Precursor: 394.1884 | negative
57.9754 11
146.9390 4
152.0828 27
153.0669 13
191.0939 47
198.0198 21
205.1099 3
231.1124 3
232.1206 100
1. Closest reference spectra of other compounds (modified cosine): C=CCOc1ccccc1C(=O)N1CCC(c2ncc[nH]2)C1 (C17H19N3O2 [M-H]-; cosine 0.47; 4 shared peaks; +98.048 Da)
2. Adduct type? [M-H]-
3. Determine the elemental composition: C21H25N5O3
4. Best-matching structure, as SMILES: CCCc1cc(=O)nc(-n2nc(C)cc2NC(=O)CCc2ccc(OC)cc2)[nH]1
5. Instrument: Orbitrap ID-X
6. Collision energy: NCE 45%
